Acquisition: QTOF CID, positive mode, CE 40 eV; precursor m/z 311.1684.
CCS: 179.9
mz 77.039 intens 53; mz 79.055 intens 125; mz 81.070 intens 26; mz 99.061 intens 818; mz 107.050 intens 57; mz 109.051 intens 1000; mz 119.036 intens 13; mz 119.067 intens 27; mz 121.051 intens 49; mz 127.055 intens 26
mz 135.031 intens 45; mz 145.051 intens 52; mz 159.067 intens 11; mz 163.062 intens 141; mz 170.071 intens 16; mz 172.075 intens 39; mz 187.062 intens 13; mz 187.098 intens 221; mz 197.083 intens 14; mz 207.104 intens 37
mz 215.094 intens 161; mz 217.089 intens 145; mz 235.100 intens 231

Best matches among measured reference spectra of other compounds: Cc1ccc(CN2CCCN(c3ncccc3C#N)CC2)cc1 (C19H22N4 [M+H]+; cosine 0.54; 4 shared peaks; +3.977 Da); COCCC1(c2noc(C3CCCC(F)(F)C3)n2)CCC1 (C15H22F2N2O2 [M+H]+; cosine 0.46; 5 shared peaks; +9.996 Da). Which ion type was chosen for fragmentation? [M+H]+. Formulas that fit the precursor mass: C10H18N10O2 (-1.0 ppm), C15H20F2N4O (+2.0 ppm), C12H27ClN4OS (+5.5 ppm), C10H23FN6O2S (+7.7 ppm), C12H24F2N4OS (-8.9 ppm); 26 CHNOPSFCl formulas within 10 ppm. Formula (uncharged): C15H20F2N4O. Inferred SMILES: CC(C)(C)n1cc(C#N)c(NC(=O)C2CCC(F)(F)CC2)n1. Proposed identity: N-(1-tert-butyl-4-cyano-1H-pyrazol-3-yl)-4,4-difluorocyclohexane-1-carboxamide.
